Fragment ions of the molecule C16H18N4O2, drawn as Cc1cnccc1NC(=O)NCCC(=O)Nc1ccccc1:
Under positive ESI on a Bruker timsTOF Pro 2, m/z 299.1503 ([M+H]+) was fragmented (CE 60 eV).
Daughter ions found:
Dominant (30-100%): 109.0765	135.0559
Intermediate (5-30%): 77.0392	80.0500	92.0498	94.0658	107.0609	119.0246
Minor (0-5%): 108.0684	134.0482
